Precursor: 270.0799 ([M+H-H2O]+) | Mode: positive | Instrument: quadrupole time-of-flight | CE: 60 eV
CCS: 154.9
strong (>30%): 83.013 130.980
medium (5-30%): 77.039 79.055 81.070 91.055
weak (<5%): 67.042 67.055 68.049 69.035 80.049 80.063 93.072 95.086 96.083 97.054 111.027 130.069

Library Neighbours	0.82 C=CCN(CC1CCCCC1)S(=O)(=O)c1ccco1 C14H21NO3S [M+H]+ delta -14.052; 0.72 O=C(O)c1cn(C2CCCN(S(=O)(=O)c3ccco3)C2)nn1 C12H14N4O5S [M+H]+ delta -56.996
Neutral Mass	287.0827
Candidate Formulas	C12H17NO5S (+1.5 ppm), C10H19F2NO2S2 (+2.3 ppm), C10H11F6N3 (-8.8 ppm), C8H10F5N5O (+9.2 ppm), C18H10FN3 (-9.4 ppm); 35 CHNOPSFCl formulas within 10 ppm
Formula	C12H17NO5S
Fragments	130.980 C4H3O3S+, 83.013 C4H3O2+, 81.070 C6H9+, 79.055 C6H7+, 77.039 C6H5+
Smiles	O=C(O)C1CCCCC1CNS(=O)(=O)c1ccco1
